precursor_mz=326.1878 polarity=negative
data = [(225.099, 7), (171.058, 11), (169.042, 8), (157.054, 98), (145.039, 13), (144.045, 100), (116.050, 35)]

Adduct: [M-H]-
Candidate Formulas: C19H25N3O2 (+1.2 ppm), C13H27F2N3O4 (-5.8 ppm), C13H30ClN3O4 (+7.9 ppm); 27 CHNOPSFCl formulas within 10 ppm
Formula: C19H25N3O2
Smiles: CC(C)C(=O)N1CCC(NCc2cc3ccccc3nc2O)CC1
Instrument: Bruker timsTOF Pro 2
Collision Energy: 60 eV
Ccs: 188.7
